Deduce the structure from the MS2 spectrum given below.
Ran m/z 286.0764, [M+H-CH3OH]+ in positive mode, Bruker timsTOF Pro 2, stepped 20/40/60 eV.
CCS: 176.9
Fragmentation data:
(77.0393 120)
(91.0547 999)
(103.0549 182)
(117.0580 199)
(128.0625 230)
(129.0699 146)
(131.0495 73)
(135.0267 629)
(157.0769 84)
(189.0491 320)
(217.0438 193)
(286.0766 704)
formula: C14H15N5O2S
smiles: COC(CSc1nnc(Cn2cncn2)o1)c1ccccc1
